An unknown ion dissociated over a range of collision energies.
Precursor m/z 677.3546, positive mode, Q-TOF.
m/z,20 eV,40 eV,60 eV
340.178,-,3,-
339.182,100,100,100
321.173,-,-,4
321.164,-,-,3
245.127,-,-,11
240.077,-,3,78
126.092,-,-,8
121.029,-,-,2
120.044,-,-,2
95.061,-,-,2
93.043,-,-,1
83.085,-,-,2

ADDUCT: [2M+H]+
FRAGMENTS: 339.182 C19H23N4O2+, 240.077 C13H10N3O2+
FORMULA: C19H22N4O2
NAME: N-[4-(azepane-1-carbonyl)phenyl]-2-methylpyrimidine-4-carboxamide
SMILES: Cc1nccc(C(=O)Nc2ccc(C(=O)N3CCCCCC3)cc2)n1
